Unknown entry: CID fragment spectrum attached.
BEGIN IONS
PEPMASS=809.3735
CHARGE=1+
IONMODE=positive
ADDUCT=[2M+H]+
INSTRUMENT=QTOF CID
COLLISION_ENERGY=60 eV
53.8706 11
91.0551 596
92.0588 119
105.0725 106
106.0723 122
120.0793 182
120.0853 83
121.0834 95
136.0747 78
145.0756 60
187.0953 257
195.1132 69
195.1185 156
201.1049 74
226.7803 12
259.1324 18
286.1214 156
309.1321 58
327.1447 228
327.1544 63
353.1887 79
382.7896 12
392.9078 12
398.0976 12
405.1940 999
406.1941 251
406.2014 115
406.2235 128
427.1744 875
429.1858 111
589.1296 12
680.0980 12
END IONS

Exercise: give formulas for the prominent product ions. 405.1940 C23H25N4O3+; 327.1447 C17H19N4O3+; 136.0747 C8H10NO+; 120.0793 C8H10N+; 91.0551 C7H7+. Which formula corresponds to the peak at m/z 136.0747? C8H10NO+. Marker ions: 91.0551 = benzyl/tropylium. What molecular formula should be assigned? C23H24N4O3. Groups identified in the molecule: amide; lactam; benzene ring. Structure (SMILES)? O=C(Cc1noc(C2CC(=O)N(Cc3ccccc3)C2)n1)NCCc1ccccc1. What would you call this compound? 2-[5-(1-benzyl-5-oxopyrrolidin-3-yl)-1,2,4-oxadiazol-3-yl]-N-(2-phenylethyl)acetamide.
